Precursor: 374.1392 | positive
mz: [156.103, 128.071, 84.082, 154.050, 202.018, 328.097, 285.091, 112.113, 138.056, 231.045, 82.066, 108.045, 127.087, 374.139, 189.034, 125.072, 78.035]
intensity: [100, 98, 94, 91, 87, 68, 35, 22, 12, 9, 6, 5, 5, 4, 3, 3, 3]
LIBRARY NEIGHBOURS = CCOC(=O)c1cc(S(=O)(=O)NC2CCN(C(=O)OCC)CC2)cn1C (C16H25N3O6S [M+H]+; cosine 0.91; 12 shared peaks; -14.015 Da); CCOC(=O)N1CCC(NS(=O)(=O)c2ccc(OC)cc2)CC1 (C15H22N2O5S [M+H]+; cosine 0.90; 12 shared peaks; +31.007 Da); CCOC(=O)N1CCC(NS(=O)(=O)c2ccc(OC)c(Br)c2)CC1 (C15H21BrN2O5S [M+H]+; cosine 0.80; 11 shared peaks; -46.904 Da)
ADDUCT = [M+H]+
CANDIDATE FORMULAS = C16H19N7O2S (-0.5 ppm), C10H22Cl2FN9O (+2.9 ppm), C15H23N3O6S (+3.1 ppm), C15H30Cl2NO3P (-5.7 ppm), C16H24FN3O2S2 (+6.8 ppm); 94 CHNOPSFCl formulas within 10 ppm
FORMULA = C15H23N3O6S
GROUPS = ester, methoxy, sulfonamide, carbamate, piperidine
NAME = ethyl 4-[5-(methoxycarbonyl)-1-methyl-1H-pyrrole-3-sulfonamido]piperidine-1-carboxylate
SMILES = CCOC(=O)N1CCC(NS(=O)(=O)c2cc(C(=O)OC)n(C)c2)CC1
INSTRUMENT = Bruker timsTOF Pro 2
COLLISION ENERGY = stepped 20/40/60 eV
CCS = 183.9
